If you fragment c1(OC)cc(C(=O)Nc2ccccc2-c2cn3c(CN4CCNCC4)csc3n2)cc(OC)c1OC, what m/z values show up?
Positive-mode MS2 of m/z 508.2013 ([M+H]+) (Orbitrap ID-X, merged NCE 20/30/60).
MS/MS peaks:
strong (>30%): 195.065
medium (5-30%): 139.075 152.047 185.081 508.201
weak (<5%): 79.054 81.070 95.049 109.065 122.036 124.052 167.071
